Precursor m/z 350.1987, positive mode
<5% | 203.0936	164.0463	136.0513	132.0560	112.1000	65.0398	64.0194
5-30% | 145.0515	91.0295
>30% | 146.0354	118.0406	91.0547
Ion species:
[M+H]+
MolecularFormula:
C20H23N5O
double_bond_equivalents:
12
Name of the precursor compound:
4-benzyl-1-{1H-imidazo[4,5-c]pyridine-7-carbonyl}-2-methyl-1,4-diazepane
Assigned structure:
CC1CN(Cc2ccccc2)CCCN1C(=O)c1cncc2nc[nH]c12
MS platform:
Bruker timsTOF Pro 2
Energy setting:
60 eV
CCS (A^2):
183.2
